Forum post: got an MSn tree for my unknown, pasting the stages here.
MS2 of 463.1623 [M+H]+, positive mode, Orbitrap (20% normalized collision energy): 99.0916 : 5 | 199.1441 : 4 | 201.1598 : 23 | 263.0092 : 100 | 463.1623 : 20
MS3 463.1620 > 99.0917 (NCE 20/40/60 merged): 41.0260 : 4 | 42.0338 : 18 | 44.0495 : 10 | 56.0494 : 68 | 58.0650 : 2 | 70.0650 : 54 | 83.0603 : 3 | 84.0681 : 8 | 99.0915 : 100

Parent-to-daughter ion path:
C24H29ClFN2O2S+ -(C19H18ClFO2S)-> C5H11N2+
Proposed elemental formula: C24H28ClFN2O2S. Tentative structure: Fc1ccc2c(c1)Sc1ccc(Cl)cc1CC2N1CCN(CCC2OCCCO2)CC1.
